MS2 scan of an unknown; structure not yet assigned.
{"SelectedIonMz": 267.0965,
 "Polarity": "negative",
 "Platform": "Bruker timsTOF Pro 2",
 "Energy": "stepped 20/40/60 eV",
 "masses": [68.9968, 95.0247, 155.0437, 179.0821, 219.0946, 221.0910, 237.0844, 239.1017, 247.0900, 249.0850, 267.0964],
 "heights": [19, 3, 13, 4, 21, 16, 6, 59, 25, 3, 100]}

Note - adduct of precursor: [M-H]-. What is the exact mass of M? 268.1035. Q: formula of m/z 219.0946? C9H13F2N2O2-. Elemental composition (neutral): C10H15F3N2O3. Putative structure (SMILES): O=C(CN1CCCCC(O)C1=O)NCC(F)(F)F.
